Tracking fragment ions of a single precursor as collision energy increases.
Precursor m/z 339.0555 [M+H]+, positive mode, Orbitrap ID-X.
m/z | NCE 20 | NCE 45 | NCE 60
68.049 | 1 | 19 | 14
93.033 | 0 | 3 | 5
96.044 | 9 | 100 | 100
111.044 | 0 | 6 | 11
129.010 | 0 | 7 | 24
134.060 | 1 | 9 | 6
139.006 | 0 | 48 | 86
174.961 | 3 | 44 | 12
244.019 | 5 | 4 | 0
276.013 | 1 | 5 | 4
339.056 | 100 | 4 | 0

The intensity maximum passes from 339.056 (C15H16ClN2O3S+) at low energy to 96.044 (C5H6NO+) at high energy.
{"fragments": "174.961 C6H4ClO2S+, 96.044 C5H6NO+, 68.049 C4H6N+", "formula": "C15H15ClN2O3S", "smiles": "O=S(=O)(c1ccccc1Cl)N1CC(COc2cccnc2)C1"}
